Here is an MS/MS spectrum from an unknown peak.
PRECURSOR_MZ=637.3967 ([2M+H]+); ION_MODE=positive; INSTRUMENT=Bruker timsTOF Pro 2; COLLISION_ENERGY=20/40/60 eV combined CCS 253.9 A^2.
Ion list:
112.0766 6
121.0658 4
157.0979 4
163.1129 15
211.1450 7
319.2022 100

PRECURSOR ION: C36H53N4O6+
FRAGMENTS: 319.2022 C18H27N2O3+; 211.1450 C11H19N2O2+; 163.1129 C11H15O+; 157.0979 C7H13N2O2+; 112.0766 C6H10NO+
FORMULA: C18H26N2O3
GROUPS: amide, lactam, methoxy, benzene ring
SMILES: COc1ccc(C(C)(C)CNC(=O)C2CCCCC(=O)N2)cc1
